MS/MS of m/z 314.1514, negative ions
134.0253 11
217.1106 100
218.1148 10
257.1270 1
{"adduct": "[M-H]-", "neutral_mass": "315.1583", "formula": "C17H21N3O3", "fragments": "217.1106 C13H15NO2-, 134.0253 C7H4NO2-", "name": "N-{4-[(5-methyl-1,3,4-oxadiazol-2-yl)methoxy]phenyl}cyclohexanecarboxamide", "smiles": "Cc1nnc(COc2ccc(NC(=O)C3CCCCC3)cc2)o1", "instrument": "Bruker timsTOF Pro 2", "collision_energy": "20 eV", "ccs": "184.8"}
